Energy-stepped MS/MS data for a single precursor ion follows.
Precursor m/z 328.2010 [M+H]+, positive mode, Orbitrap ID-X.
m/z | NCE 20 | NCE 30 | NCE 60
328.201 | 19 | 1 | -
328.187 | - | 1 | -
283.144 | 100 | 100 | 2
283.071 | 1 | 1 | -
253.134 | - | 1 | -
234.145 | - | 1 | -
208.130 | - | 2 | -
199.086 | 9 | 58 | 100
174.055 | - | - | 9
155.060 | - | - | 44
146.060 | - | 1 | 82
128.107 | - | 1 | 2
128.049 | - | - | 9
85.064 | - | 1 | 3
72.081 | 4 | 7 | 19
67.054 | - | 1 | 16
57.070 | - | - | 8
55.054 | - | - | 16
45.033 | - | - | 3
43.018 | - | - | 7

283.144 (C17H19N2O2+) is most intense at low collision energy but is overtaken by 199.086 (C12H11N2O+) at high collision energy.
FORMULA	C19H25N3O2
SMILES	CN(C)CCN(C(=O)c1ccc2ccccc2n1)C1CCOCC1
